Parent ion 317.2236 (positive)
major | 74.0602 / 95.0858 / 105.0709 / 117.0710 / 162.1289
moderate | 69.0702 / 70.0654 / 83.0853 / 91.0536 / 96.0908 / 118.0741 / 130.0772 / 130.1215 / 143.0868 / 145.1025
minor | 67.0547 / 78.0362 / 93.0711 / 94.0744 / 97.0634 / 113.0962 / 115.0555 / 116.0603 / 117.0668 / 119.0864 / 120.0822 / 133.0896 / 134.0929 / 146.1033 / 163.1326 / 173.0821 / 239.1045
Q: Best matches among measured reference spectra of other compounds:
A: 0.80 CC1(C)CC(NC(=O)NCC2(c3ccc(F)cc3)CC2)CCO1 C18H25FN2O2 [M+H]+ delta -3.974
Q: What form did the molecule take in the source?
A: [M+H]+
Q: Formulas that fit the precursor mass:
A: C16H29FN2O3 (+0.3 ppm), C12H28N8S (+1.8 ppm), C19H28N2O2 (+3.9 ppm), C16H32N2O2S (-6.7 ppm); 13 CHNOPSFCl formulas within 10 ppm
Q: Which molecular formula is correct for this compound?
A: C19H28N2O2
Q: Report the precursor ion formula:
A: C19H29N2O2+
Q: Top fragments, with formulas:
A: 162.1289 C11H16N+, 105.0709 C8H9+, 95.0858 C7H11+
Q: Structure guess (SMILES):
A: Cc1ccccc1C1(CNC(=O)NC2CCOC(C)(C)C2)CC1
Q: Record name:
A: 1-(2,2-dimethyloxan-4-yl)-3-{[1-(2-methylphenyl)cyclopropyl]methyl}urea
Q: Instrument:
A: Bruker timsTOF Pro 2
Q: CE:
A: 40 eV
Q: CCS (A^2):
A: 172.7
